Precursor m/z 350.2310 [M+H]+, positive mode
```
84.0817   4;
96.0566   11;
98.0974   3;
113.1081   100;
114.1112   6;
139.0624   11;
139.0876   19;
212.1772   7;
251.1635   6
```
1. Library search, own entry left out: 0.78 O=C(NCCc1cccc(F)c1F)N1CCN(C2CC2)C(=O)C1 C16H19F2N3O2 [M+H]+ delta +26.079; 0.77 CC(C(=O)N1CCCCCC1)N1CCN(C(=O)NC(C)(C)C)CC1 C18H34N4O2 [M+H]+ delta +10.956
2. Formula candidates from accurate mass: C16H27N7O2 (+3.2 ppm), C11H27F4N7O (+6.9 ppm), C16H29F6N (+9.5 ppm); 20 CHNOPSFCl formulas within 10 ppm
3. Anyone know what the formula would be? C16H27N7O2
4. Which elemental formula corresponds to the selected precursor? C16H28N7O2+
5. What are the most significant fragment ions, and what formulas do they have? 212.1772 C11H22N3O+, 139.0876 C7H11N2O+, 139.0624 C5H7N4O+, 113.1081 C6H13N2+, 96.0566 C4H6N3+
6. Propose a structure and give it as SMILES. CC(C(=O)N1CCCC1)N1CCN(C(=O)NCc2ncn(C)n2)CC1
7. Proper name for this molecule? N-[(1-methyl-1H-1,2,4-triazol-3-yl)methyl]-4-[1-oxo-1-(pyrrolidin-1-yl)propan-2-yl]piperazine-1-carboxamide
8. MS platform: Bruker timsTOF Pro 2
9. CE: 40 eV
10. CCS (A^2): 189.7
